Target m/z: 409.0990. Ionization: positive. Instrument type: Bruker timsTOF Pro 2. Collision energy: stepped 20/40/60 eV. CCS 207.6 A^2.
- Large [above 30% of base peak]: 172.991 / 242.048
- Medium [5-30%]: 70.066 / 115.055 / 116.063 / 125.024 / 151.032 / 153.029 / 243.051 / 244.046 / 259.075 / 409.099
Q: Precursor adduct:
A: [M+H]+
Q: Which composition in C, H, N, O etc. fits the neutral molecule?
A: C19H21ClN2O4S
Q: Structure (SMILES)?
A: Cc1oc(C(=O)NC2CC2c2cccc(Cl)c2)cc1S(=O)(=O)N1CCCC1
